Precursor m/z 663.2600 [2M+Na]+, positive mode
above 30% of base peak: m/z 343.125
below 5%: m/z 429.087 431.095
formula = C14H19F3N2O3
instrument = Bruker timsTOF Pro 2
collision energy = 20 eV
ccs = 235.2
